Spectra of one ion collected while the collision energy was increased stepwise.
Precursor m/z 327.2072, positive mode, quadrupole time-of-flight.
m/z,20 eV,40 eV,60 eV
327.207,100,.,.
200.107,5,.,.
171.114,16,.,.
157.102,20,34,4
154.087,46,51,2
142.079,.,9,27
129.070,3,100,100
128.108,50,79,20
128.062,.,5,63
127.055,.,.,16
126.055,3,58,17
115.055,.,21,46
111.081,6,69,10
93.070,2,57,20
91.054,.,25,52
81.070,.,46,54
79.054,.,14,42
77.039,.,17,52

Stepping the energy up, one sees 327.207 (C20H27N2O2+) lose its lead to 129.070 (C10H9+).
Name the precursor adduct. [M+H]+. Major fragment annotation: 171.114 C8H15N2O2+, 157.102 C12H13+, 154.087 C8H12NO2+, 142.079 C11H10+, 129.070 C10H9+, 128.108 C7H14NO+, 128.062 C10H8+, 127.055 C10H7+. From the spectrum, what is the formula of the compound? C20H26N2O2. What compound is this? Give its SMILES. O=C(NCC1CC12CCc1ccccc12)N1CCC2(CCOC2)C1.
